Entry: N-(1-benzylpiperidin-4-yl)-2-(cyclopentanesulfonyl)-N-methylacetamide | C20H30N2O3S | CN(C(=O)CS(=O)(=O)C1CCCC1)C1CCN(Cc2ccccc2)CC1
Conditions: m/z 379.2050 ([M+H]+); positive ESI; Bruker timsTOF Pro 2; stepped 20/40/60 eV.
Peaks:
strong (>30%): 91.0549 174.1282 379.2063
medium (5-30%): 205.1704
weak (<5%): 82.0658
CCS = 188.0
